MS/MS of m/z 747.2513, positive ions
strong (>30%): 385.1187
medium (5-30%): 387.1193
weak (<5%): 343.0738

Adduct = [2M+Na]+
Neutral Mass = 362.1300
Formula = C18H22N2O4S
Precursor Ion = C36H44N4NaO8S2+
Instrument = Bruker timsTOF Pro 2
Collision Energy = 60 eV
Ccs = 257.2
